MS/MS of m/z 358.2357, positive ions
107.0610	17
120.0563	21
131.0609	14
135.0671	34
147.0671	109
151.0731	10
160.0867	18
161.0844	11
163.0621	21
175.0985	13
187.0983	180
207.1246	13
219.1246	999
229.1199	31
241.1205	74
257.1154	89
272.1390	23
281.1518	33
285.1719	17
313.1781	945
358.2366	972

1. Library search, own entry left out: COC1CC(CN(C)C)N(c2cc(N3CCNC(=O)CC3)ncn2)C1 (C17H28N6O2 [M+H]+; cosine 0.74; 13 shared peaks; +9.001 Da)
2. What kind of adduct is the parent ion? [M+H]+
3. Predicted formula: C18H27N7O
4. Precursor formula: C18H28N7O+
5. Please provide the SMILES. COC1CC(CN(C)C)N(c2cc(N3CCc4[nH]ncc4C3)ncn2)C1
6. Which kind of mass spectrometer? Bruker timsTOF Pro 2
7. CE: stepped 20/40/60 eV
8. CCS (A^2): 193.9
